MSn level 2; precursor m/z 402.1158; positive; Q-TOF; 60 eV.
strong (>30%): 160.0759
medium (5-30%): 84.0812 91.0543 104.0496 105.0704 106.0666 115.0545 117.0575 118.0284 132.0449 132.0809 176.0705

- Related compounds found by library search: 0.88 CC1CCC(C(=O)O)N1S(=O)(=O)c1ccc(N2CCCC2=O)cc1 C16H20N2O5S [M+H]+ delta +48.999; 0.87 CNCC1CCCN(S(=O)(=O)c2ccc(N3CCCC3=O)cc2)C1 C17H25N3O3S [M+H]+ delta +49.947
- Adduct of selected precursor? [M+H]+
- Neutral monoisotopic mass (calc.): 401.1079
- Which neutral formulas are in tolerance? C9H20F5N7OS2 (-1.4 ppm), C16H23N3O5S2 (+1.5 ppm), C12H21ClFN5O7 (-7.1 ppm); 170 CHNOPSFCl formulas within 10 ppm
- What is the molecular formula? C16H23N3O5S2
- Total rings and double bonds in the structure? 7
- Molecular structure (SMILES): O=S(C)(=O)N1CCC(NS(=O)(=O)c2ccc(N3CCCC3=O)cc2)CC1
